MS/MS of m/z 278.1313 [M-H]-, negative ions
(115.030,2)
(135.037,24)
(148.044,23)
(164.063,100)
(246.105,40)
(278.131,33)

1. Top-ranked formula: C14H18FN3O2
2. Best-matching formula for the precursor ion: C14H17FN3O2-
3. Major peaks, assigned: 246.105 C13H13FN3O-, 164.063 C8H7FN3-, 135.037 C7H4FN2-
4. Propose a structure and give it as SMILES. COC(C)(C)CC(=O)NCc1nc2c(F)cccc2[nH]1
5. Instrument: Bruker timsTOF Pro 2
6. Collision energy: 20/40/60 eV combined
7. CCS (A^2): 168.6
